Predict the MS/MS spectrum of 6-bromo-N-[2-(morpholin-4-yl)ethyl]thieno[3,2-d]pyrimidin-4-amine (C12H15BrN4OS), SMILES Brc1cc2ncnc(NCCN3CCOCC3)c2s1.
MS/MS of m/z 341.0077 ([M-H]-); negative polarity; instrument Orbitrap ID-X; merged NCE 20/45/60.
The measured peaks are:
# > 30 %
78.918; 341.007
# 5–30 %
134.890; 161.901; 227.923; 253.938
